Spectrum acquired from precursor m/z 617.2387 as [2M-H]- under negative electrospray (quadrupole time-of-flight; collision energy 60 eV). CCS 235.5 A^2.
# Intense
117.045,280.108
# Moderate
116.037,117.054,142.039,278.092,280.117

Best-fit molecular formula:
C16H15N5O2
Propose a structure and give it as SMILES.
O=C(NCc1cccc(CO)c1)c1cccc(-n2cnnn2)c1
So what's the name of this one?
N-{[3-(hydroxymethyl)phenyl]methyl}-3-(1H-1,2,3,4-tetrazol-1-yl)benzamide
